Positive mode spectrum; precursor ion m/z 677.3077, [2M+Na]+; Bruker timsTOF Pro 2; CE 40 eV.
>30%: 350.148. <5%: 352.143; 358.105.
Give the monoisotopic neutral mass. 327.1583
Elemental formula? C18H21N3O3
